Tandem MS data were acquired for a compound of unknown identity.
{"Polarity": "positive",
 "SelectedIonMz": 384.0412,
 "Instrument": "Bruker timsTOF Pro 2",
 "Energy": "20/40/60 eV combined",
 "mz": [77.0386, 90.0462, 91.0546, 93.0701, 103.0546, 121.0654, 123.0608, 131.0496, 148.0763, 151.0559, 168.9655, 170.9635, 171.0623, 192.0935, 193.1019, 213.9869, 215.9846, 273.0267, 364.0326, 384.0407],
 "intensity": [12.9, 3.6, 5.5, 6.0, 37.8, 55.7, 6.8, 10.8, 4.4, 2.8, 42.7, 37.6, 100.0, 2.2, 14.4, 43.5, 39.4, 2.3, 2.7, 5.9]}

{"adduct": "[M+H]+", "formula": "C17H16BrF2NO2", "smiles": "c1cc(Br)ccc1CC(=O)NC(C)c1cccc(OC(F)F)c1"}
